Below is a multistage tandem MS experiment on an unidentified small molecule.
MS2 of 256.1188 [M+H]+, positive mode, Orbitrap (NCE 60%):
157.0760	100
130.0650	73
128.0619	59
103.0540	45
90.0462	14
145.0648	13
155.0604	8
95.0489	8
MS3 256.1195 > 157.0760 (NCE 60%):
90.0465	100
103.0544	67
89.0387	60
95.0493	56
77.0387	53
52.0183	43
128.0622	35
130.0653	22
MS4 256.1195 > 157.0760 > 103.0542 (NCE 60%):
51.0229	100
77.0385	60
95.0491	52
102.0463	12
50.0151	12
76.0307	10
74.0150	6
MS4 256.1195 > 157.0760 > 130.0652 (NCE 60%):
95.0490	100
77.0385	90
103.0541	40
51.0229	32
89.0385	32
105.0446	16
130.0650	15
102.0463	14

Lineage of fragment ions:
C13H14N5O+ -(C3H5N3O)-> C10H9N2+ -(C2H2N2)-> C8H7+
C13H14N5O+ -(C3H5N3O)-> C10H9N2+ -(CHN)-> C9H8N+
Which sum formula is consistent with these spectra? C13H13N5O. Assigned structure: OCc1cn(Cc2ccc(-n3cccn3)cc2)nn1.
